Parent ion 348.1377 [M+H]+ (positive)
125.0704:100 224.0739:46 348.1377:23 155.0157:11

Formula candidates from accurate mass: C17H21N3O3S (+0.2 ppm), C11H27Cl2N5OS (-2.6 ppm), C14H19F2N3O5 (+3.3 ppm), C15H26NO4PS (-4.6 ppm), C10H18FN9O2S (+4.6 ppm); 37 CHNOPSFCl formulas within 5 ppm
Deduce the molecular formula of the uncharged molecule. C17H21N3O3S
Enter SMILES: Cc1ccc(S(=O)(=O)N2CCC(Oc3cc(C)nc(C)n3)C2)cc1
MS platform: Orbitrap ID-X
Which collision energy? NCE 20
